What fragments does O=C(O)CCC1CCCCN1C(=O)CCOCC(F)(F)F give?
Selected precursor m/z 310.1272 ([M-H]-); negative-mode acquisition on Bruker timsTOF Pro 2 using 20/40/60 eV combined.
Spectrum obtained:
BEGIN PEAKS
[68.997 10.3] [C3HO2-]
[99.007 12.9] [C2H2F3O-]
[156.103 6.8] [C8H14NO2-]
[166.124 20.7] [C10H16NO-]
[210.114 100.0] [C11H16NO3-]
END PEAKS
CCS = 167.5
